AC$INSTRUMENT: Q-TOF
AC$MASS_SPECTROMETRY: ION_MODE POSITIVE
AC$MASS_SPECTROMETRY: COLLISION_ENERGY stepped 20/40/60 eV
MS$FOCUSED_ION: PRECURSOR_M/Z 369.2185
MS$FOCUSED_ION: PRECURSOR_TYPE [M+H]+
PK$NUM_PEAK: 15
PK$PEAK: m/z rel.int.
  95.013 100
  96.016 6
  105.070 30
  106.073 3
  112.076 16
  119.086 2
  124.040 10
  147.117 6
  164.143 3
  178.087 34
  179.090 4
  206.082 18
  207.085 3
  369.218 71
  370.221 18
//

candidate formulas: C22H28N2O3 (+3.3 ppm), C14H32N4O5S (+5.1 ppm), C15H33FN4OS2 (+8.8 ppm); 45 CHNOPSFCl formulas within 10 ppm
formula: C22H28N2O3
precursor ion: C22H29N2O3+
fragments: 206.082 C11H12NO3+, 178.087 C10H12NO2+, 95.013 C5H3O2+
smiles: Cc1cccc(C(C)(C)CNC(=O)C2CCN(C(=O)c3ccco3)CC2)c1
name: 1-(furan-2-carbonyl)-N-[2-methyl-2-(3-methylphenyl)propyl]piperidine-4-carboxamide
